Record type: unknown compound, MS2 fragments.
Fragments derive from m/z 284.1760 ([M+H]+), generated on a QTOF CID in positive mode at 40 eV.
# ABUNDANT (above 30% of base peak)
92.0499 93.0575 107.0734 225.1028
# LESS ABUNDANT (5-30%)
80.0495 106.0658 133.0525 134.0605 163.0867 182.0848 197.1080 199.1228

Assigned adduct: [M+H]+. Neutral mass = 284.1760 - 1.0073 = 283.1687 Da.
Got 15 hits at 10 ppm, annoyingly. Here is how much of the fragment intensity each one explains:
C17H21N3O +0.9 ppm, 100%
C15H26NO2P -4.9 ppm, 95%
C10H18FN9 +6.4 ppm, 91%
Record: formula C17H21N3O; mass accuracy +0.9 ppm; RDBE 9; chosen by fragment support.
So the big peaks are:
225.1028 C14H13N2O+, loss of C3H9N
134.0605 C8H8NO+, loss of C9H14N2
107.0734 C7H9N+, loss of C10H13N2O
93.0575 C6H7N+, loss of C11H15N2O
92.0499 C6H6N+, loss of C11H16N2O
Our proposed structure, Cc1cc(NCc2ccncc2)ccc1C(=O)NC(C)C, matches the formula C17H21N3O.
